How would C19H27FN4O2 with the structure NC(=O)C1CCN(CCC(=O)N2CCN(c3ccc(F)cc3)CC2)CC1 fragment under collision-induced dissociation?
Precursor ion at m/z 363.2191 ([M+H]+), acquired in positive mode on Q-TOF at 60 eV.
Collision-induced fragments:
[
- 141.103 | 1000,
- 98.060 | 519,
- 96.081 | 463,
- 112.076 | 358,
- 84.081 | 76,
- 94.065 | 69,
- 124.076 | 54,
- 69.070 | 42,
- 81.057 | 25
]
CCS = 195.6
